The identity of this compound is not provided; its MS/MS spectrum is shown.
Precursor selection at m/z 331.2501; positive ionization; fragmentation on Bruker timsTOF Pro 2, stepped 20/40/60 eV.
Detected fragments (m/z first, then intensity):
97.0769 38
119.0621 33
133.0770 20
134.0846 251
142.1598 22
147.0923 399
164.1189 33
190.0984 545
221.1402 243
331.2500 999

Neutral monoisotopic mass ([M+H]+): 331.2501 - 1.0073 = 330.2428 Da
Formula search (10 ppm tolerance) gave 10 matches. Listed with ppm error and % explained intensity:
C19H30N4O +2.6 ppm, 98%
C14H30F4N4 +6.6 ppm, 36%
C12H27FN10 +7.3 ppm, 71%
Formula C19H30N4O matches the most product ion signal (+2.6 ppm, 7 rings plus double bonds).
Main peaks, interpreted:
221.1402 C11H17N4O+, loss of C8H14
190.0984 C10H12N3O+, loss of C9H19N
164.1189 C9H14N3+, loss of C10H17NO
147.0923 C9H11N2+, loss of C10H20N2O
134.0846 C8H10N2+, loss of C11H21N2O
119.0621 C7H7N2+, loss of C12H24N2O
97.0769 C5H9N2+, loss of C14H22N2O
Substructures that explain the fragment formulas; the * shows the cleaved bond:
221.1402 *N(C)C(=O)NCCc1cnc(C2CC2)nc1
190.0984 *C(=O)NCCc1cnc(C2CC2)nc1
164.1189 *NCCc1cnc(C2CC2)nc1
147.0923 *CCc1cnc(C2CC2)nc1
This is 3-(1-cyclohexylethyl)-1-[2-(2-cyclopropylpyrimidin-5-yl)ethyl]-3-methylurea (C19H30N4O): CC(C1CCCCC1)N(C)C(=O)NCCc1cnc(C2CC2)nc1
